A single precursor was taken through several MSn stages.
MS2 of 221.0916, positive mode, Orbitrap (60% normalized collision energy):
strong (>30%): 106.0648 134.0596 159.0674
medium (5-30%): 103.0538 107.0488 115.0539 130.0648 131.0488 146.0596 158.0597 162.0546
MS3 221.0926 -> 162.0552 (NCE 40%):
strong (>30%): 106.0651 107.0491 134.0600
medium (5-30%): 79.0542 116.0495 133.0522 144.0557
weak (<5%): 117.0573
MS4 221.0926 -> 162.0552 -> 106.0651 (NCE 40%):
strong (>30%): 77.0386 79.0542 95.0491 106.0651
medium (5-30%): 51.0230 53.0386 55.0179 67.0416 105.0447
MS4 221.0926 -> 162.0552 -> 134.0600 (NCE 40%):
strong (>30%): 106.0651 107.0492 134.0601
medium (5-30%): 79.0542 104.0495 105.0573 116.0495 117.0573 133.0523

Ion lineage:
C11H13N2O3+ -(C2H5NO)-> C9H8NO2+ -(C2O2)-> C7H8N+
C11H13N2O3+ -(C2H5NO)-> C9H8NO2+ -(CO)-> C8H8NO+
{"adduct": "[M+H]+", "formula": "C11H12N2O3", "class": "Tryptamines and derivatives", "smiles": "c1[nH]c2ccc(O)cc2c1CC(N)C(=O)O", "name": "5-hydroxy-L-tryptophan", "reported_from": "Homo sapiens"}
